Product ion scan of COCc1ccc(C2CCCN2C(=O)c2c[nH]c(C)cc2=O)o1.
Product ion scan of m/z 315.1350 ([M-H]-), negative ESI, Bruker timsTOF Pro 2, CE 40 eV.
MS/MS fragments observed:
Dominant [30-100%] at m/z 180.1037.
Intermediate [5-30%] at m/z 107.0383,108.0458,108.0823,151.0517,165.0798,177.0676,225.1039.
CCS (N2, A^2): 178.8
